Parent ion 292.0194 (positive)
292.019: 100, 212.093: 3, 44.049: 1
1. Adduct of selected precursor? [M+H]+
2. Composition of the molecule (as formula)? C11H10BrN5
3. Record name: brimonidine
4. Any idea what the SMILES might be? Brc1c(NC2=NCCN2)ccc2nccnc12
5. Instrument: Orbitrap ID-X
6. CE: 20% (normalized)
